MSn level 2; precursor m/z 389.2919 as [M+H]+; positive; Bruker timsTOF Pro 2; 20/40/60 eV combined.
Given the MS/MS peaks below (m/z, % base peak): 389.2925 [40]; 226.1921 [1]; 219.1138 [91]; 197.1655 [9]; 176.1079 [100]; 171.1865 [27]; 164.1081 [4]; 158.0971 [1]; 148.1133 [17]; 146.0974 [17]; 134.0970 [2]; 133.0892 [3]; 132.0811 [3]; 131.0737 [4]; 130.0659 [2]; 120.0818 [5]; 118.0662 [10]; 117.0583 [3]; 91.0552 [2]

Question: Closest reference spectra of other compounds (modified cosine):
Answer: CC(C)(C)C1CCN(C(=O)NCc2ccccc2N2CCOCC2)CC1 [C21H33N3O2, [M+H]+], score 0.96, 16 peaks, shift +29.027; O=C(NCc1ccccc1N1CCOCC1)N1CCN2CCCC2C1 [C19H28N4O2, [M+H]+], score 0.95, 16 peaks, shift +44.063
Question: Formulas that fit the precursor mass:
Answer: C22H36N4O2 (+2.1 ppm), C17H34F2N8 (-7.3 ppm), C27H36N2 (-8.3 ppm); 18 CHNOPSFCl formulas within 10 ppm
Question: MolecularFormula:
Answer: C22H36N4O2
Question: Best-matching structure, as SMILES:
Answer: CC(C)(C)CCN1CCN(C(=O)NCc2ccccc2N2CCOCC2)CC1
Question: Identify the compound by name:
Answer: 4-(3,3-dimethylbutyl)-N-{[2-(morpholin-4-yl)phenyl]methyl}piperazine-1-carboxamide
